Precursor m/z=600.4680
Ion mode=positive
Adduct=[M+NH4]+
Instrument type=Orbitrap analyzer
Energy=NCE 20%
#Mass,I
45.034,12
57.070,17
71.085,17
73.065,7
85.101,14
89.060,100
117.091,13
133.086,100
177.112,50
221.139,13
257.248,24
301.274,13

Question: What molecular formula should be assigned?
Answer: C30H62O10
Question: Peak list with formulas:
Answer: 257.248 C16H33O2+; 177.112 C8H17O4+; 133.086 C6H13O3+; 89.060 C4H9O2+; 71.085 C5H11+
Question: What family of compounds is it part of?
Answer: Organic oxygen compounds > Organooxygen compounds > Ethers
Question: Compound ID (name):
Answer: Polidocanol
Question: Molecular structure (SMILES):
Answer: CCCCCCCCCCCCOCCOCCOCCOCCOCCOCCOCCOCCOCCO
